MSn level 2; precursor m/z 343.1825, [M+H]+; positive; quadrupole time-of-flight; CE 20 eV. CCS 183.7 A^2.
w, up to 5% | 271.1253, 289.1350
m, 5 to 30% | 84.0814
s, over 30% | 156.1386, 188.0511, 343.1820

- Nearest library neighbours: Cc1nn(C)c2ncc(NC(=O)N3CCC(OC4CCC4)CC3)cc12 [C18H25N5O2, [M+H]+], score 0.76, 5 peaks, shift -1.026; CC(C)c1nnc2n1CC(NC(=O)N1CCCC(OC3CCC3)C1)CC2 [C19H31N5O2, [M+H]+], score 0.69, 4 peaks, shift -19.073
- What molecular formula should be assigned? C20H23FN2O2
- What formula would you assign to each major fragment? 188.0511 C11H7FNO+, 156.1386 C9H18NO+, 84.0814 C5H10N+
- 2D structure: O=C(c1c[nH]cc1-c1ccc(F)cc1)N1CCC(OC2CCC2)CC1
